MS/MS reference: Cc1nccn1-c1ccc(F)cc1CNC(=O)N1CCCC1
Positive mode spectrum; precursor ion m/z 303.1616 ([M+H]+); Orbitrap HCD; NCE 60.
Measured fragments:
strong (>30%): 148.0557 232.0883 [C12H11FN3O+] 55.0542 [C4H7+]
medium (5-30%): 175.0668 [C10H8FN2+] 121.0448 98.0600 [C5H8NO+] 56.0131 [C2H2NO+] 72.0807 [C4H10N+]
